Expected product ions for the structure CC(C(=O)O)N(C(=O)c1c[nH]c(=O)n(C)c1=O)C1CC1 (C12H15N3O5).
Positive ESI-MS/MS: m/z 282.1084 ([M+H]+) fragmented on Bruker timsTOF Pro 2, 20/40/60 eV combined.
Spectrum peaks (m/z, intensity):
264.0954 : 3 [C12H14N3O4+]
236.1012 : 4 [C11H14N3O3+]
153.0293 : 39 [C6H5N2O3+]
130.0863 : 88 [C6H12NO2+]
96.0052 : 3
84.0805 : 100 [C5H10N+]
68.9964 : 8 [C3HO2+]
